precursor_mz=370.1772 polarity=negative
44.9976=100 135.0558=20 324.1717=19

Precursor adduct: [M+HCOO]-. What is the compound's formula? C19H23N3O2. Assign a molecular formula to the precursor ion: C20H24N3O4-. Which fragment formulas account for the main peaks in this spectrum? 324.1717 C19H22N3O2-; 135.0558 C7H7N2O-. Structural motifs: amide, benzene ring, pyrimidine. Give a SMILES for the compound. CCC(C(=O)NCCn1cnc(C2CC2)cc1=O)c1ccccc1. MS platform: Orbitrap ID-X. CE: 20% (normalized).
